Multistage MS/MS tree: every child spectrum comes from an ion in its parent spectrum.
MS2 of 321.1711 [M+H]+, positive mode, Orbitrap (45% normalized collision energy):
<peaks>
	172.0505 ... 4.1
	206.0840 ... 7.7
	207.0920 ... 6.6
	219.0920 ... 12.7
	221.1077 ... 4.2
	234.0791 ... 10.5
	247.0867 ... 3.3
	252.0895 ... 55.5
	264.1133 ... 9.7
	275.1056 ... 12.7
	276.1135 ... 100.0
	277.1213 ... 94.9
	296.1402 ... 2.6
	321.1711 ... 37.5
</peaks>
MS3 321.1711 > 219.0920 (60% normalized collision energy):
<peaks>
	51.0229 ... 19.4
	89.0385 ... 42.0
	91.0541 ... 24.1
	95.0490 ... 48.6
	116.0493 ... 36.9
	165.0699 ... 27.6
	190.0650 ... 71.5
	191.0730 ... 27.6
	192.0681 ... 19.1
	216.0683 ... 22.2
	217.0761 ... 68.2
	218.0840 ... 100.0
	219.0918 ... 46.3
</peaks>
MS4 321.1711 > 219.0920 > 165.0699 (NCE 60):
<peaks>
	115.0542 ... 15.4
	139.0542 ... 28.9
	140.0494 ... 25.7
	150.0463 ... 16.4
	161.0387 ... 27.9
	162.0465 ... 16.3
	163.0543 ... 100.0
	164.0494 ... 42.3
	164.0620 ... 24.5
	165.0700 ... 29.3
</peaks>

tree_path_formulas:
C19H21N4O+ -(C4H10N2O)-> C15H11N2+ -(C2H2N2)-> C13H9+
Suggest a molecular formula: C19H20N4O. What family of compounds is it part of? Phenylbenzimidazoles. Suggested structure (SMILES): CN(C)Cc1ccc(-c2nc3cccc4c3n2CCNC4=O)cc1.
